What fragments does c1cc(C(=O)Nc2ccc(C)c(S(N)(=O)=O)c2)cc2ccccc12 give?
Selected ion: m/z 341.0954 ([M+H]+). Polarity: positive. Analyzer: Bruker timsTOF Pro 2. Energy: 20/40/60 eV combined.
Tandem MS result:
77.0388: 6 C6H5+,
79.0545: 6,
127.0547: 50 C10H7+,
155.0496: 64 C11H7O+,
215.0824: 4,
217.0902: 9,
240.0807: 6 C18H10N+,
242.0961: 5 C18H12N+,
245.0838: 6 C17H11NO+,
258.0922: 8 C18H12NO+,
260.1075: 100 C18H14NO+,
341.0960: 15 C18H17N2O3S+
